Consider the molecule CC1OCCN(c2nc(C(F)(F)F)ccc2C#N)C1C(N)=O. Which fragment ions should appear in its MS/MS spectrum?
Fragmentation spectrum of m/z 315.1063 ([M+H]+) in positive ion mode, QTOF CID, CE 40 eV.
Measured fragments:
Medium, 5-30%: 206.053, 213.053, 227.068, 228.076, 232.070, 252.076, 270.083. Strong, 30-100%: 226.059.
Ion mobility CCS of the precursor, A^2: 161.7
